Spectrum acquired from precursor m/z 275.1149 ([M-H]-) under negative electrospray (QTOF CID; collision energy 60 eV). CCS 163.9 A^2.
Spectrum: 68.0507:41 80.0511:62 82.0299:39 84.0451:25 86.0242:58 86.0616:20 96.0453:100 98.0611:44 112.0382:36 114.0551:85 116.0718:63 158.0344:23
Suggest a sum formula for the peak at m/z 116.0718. C5H10NO2-. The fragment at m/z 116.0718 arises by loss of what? C8H5N3O. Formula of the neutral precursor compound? C13H16N4O3. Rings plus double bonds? 8. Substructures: alcohol; urea; pyridine; pyrrolidine; pyrazole. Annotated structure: c1cccc2c(NC(=O)N3CC(O)CC3CO)cnn12.
